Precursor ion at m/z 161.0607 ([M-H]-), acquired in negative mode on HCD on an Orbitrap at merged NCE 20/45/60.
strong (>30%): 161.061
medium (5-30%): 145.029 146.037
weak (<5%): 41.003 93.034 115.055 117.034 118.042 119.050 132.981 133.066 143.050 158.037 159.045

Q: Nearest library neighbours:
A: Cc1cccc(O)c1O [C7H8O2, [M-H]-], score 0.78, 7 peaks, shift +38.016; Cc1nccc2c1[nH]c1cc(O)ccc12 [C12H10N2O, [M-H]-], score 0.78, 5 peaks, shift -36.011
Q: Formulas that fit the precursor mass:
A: C10H10O2 (-0.6 ppm), C5H11ClN4 (+4.6 ppm)
Q: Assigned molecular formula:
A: C10H10O2
Q: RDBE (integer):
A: 6
Q: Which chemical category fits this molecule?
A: Benzenoids / Tetralins
Q: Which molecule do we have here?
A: 5-Hydroxy-1-tetralone
Q: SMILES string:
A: C1CCC(=O)c2cccc(O)c21
